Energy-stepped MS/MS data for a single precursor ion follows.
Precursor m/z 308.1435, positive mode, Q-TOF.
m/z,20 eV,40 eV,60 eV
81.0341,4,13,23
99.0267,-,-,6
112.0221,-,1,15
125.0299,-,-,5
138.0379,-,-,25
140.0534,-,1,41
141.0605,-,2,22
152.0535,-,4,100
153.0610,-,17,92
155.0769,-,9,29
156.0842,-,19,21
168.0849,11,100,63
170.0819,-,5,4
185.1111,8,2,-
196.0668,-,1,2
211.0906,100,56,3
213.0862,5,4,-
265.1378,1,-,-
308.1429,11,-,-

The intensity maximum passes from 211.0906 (C10H15N2OS+) at low energy to 152.0535 (C8H10NS+) at high energy.
Q: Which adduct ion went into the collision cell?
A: [M+H]+
Q: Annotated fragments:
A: 211.0906 C10H15N2OS+, 168.0849 C9H14NS+, 156.0842 C8H14NS+, 155.0769 C8H13NS+, 153.0610 C8H11NS+, 152.0535 C8H10NS+, 141.0605 C7H11NS+, 140.0534 C7H10NS+
Q: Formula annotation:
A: C15H21N3O2S
Q: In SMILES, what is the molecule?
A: s1cc(C(C)(C)C)nc1CCNC(=O)NCc1ccco1
